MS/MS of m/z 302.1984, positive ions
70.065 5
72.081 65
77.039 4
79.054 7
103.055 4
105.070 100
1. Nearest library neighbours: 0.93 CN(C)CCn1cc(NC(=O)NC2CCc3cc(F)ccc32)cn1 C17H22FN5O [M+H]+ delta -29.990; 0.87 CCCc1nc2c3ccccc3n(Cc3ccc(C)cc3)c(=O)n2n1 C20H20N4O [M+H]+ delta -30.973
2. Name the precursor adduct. [M+H]+
3. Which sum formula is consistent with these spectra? C16H23N5O
4. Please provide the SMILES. Cc1cccc(CNC(=O)Nc2ccn(CCN(C)C)n2)c1
5. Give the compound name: 3-{1-[2-(dimethylamino)ethyl]-1H-pyrazol-3-yl}-1-[(3-methylphenyl)methyl]urea
6. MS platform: Bruker timsTOF Pro 2
7. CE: 40 eV
8. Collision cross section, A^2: 175.2
